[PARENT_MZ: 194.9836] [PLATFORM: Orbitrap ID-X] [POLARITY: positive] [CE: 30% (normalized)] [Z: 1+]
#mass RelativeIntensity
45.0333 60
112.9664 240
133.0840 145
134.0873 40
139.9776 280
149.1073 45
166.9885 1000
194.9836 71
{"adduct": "[M+H-H2O]+", "formula": "C5H3F3N2O2S", "precursor_ion": "C5H2F3N2OS+", "fragments": "166.9885 C4H2F3N2S+", "smiles": "Nc1nc(C(=O)O)c(C(F)(F)F)s1"}
